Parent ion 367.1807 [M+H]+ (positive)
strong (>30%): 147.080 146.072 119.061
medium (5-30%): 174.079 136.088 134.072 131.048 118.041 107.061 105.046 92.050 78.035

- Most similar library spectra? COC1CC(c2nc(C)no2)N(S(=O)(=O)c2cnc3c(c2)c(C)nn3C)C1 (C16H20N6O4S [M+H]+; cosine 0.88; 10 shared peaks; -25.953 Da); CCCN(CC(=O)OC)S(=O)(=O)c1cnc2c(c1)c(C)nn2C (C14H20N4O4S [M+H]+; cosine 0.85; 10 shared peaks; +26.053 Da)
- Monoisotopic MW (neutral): 366.1726
- Molecular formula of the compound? C17H26N4O3S
- Major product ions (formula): 146.072 C8H8N3+, 134.072 C7H8N3+, 92.050 C6H6N+
- Unsaturation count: 7
- Groups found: sulfonamide, pyridine, pyrazole
- Assigned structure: CCCN(CC1CCCCO1)S(=O)(=O)c1cnc2c(c1)c(C)nn2C
- Instrument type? Bruker timsTOF Pro 2
- Collision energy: 60 eV
- CCS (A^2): 187.4
